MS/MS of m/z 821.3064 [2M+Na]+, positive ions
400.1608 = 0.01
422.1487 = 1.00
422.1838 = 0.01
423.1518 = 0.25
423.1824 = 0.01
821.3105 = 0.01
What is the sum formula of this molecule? C24H21N3O3. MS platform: Bruker timsTOF Pro 2. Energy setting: 20 eV. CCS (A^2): 276.7.
